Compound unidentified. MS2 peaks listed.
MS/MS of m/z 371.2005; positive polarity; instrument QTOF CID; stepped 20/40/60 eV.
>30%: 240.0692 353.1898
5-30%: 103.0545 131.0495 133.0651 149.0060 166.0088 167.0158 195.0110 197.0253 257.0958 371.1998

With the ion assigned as [M+H]+, the free molecule has mass 371.2005 - 1.0073 = 370.1932.
The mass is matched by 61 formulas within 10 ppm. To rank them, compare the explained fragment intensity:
C18H30N2O4S +1.6 ppm, 93%
C13H31ClN6O2S +3.9 ppm, 80%
C16H24F2N6O2 +0.9 ppm, 79%
C19H23FN6O +4.0 ppm, 79%
C16H32F2N2OS2 +2.2 ppm, 71%
Preferred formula C18H30N2O4S -- +1.6 ppm, RDBE 5, strongest fragment support.
Interpretation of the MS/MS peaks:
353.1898 C18H29N2O3S+, loss of water (H2O)
257.0958 C11H17N2O3S+, loss of C7H14O
240.0692 C11H14NO3S+, loss of C7H17NO
195.0110 C9H7O3S+, loss of C9H24N2O
166.0088 C8H6O2S+, loss of C10H25N2O2
149.0060 C8H5OS+, loss of C10H26N2O3
133.0651 C9H9O+, loss of C9H22N2O3S
131.0495 C9H7O+, loss of C9H24N2O3S
103.0545 C8H7+, loss of C10H24N2O4S
Answer: C18H30N2O4S, CCC(C)(CNC(=O)c1cc(C)c(C)c(S(=O)(=O)N(C)C)c1)C(C)O
